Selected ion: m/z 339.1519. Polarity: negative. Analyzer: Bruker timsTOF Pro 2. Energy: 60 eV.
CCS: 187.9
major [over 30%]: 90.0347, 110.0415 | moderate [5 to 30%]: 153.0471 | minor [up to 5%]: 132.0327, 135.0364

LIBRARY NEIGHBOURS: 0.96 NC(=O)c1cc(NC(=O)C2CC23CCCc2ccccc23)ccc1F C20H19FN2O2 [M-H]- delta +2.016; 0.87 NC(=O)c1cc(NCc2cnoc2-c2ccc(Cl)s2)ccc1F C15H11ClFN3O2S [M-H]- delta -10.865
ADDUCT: [M-H]-
NEUTRAL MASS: 340.1587
CANDIDATE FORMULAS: C20H21FN2O2 (+1.4 ppm), C15H22ClFN6 (+3.9 ppm), C16H30Cl2O3 (+5.8 ppm); 45 CHNOPSFCl formulas within 10 ppm
FORMULA: C20H21FN2O2
FRAGMENTS: 153.0471 C7H6FN2O-; 135.0364 C7H4FN2-; 110.0415 C6H5FN-; 90.0347 C6H4N-
GROUPS: amide, benzene ring, aryl fluoride
SMILES: NC(=O)c1cc(NC(=O)C2CCCC2Cc2ccccc2)ccc1F
